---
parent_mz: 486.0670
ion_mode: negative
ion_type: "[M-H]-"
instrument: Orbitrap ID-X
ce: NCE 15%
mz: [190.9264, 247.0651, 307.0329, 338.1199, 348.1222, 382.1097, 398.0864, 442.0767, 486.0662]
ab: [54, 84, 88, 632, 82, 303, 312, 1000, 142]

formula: C23H21NO7S2
fragments: 442.0767 C22H20NO5S2-; 398.0864 C21H20NO3S2-; 382.1097 C21H20NO4S-
neutral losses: CO2 (carbon dioxide) to 442.0767
groups: carboxylic acid; methoxy; thioether; benzene ring; thiazole
smiles: COc1cc(C2c3sc(=O)[nH]c3SCC2(CC(=O)O)C(=O)O)ccc1OCc1ccccc1
